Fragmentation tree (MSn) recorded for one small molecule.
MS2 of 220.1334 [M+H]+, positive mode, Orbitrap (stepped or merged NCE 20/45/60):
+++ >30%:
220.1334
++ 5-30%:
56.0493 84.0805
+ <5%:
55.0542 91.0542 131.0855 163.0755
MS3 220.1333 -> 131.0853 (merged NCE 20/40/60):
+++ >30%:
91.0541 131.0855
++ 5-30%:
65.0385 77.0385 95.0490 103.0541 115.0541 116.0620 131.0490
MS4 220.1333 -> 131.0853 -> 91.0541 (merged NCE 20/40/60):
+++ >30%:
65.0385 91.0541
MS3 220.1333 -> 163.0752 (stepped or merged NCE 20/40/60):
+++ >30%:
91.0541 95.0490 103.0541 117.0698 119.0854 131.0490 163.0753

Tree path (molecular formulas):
C13H18NO2+ -(C3H7NO2)-> C10H11+ -(C3H4)-> C7H7+
C13H18NO2+ -(C3H7N)-> C10H11O2+
Question: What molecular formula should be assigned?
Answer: C13H17NO2
Question: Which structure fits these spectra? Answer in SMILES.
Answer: COC(=O)c1ccc(C2CCNCC2)cc1
